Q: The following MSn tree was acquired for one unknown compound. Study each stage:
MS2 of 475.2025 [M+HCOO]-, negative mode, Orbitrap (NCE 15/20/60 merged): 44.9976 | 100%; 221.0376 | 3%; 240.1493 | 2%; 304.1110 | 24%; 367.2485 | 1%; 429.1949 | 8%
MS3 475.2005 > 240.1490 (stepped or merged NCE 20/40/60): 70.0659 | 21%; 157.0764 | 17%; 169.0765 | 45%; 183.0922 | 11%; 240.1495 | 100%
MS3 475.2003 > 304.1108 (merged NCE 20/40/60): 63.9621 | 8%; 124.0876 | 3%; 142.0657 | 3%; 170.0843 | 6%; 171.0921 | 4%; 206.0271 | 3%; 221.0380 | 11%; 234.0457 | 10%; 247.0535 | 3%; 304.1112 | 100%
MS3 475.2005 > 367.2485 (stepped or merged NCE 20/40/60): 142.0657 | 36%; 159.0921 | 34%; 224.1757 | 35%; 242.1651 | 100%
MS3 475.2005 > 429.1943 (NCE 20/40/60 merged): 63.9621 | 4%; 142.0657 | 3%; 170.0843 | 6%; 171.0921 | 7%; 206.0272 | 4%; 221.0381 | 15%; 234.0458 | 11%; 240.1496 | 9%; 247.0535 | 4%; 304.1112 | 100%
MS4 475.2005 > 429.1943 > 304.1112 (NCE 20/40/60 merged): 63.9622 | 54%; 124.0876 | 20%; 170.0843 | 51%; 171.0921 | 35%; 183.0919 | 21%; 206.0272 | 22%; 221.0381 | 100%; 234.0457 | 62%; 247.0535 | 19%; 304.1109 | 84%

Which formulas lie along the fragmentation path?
C23H31N4O5S- -(C8H13NO5S)-> C15H18N3-
C23H31N4O5S- -(C8H13NO3)-> C15H18N3O2S-
C23H31N4O5S- -(CO4S)-> C22H31N4O-
C23H31N4O5S- -(CH2O2)-> C22H29N4O3S- -(C7H11NO)-> C15H18N3O2S-
Q: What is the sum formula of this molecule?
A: C22H30N4O3S
Q: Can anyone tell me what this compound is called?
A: N-CYCLOHEXYL-4-(4-METHYL-1,1-DIOXIDO-5-PHENYL-3-ISOTHIAZOLYL)-1,4-DIAZEPANE-1-CARBOXAMIDE
Q: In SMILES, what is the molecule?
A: CC1=C(c2ccccc2)S(=O)(=O)N=C1N1CCCN(C(=O)NC2CCCCC2)CC1
